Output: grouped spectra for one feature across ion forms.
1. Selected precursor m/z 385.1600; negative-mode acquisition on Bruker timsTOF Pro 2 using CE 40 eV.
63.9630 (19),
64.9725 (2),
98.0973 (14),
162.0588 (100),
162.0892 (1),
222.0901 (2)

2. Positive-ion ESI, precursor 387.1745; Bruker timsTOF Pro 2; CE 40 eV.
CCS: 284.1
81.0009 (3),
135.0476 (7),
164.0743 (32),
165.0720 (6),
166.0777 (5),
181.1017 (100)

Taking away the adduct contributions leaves 386.1673 from 385.1600 as [M-H]-, 386.1672 from 387.1745 as [M+H]+.
Molecular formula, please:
C21H26N2O3S
What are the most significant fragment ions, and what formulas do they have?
from the [M-H]- precursor, 162.0588 C6H12NO2S-, 98.0973 C6H12N-, 63.9630 O2S-
Structure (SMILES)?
Cc1cc(CNC(=O)N2CCS(=O)(=O)CC(C)C2)ccc1-c1ccccc1
